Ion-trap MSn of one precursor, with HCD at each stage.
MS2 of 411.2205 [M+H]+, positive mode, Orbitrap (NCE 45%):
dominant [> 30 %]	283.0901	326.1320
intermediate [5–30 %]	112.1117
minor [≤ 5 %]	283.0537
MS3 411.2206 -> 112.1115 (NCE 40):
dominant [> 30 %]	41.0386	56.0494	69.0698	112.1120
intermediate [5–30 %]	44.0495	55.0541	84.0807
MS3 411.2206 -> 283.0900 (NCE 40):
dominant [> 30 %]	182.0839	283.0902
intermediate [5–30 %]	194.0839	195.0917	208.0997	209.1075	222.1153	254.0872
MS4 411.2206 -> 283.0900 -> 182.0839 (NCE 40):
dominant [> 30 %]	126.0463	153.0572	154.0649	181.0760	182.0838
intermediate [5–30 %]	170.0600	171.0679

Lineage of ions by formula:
C23H31N4OS+ -(C16H17N3OS)-> C7H14N+
C23H31N4OS+ -(C7H16N2)-> C16H15N2OS+ -(C4H5OS)-> C12H10N2+
Formula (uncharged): C23H30N4OS
What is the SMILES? O=C(NCCN1CCCCC1)c1ccc(-c2ccc(N3CCSCC3)nc2)cc1
Annotated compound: N-[2-(PIPERIDIN-1-YL)ETHYL]-4-[6-(THIOMORPHOLIN-4-YL)PYRIDIN-3-YL]BENZAMIDE
